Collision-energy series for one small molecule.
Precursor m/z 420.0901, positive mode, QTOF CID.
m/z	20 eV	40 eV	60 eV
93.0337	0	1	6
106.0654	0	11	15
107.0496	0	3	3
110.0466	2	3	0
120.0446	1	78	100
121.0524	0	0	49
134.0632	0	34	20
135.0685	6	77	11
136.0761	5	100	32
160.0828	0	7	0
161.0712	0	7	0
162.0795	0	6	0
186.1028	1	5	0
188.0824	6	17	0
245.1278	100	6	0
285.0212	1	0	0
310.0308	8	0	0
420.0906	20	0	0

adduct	[M+H]+
fragments	136.0761 C8H10NO+, 120.0446 C7H6NO+, 106.0654 C7H8N+
formula	C18H18ClN5O3S
smiles	COc1ccccc1N(Cc1nnnn1C1CC1)S(=O)(=O)c1cccc(Cl)c1
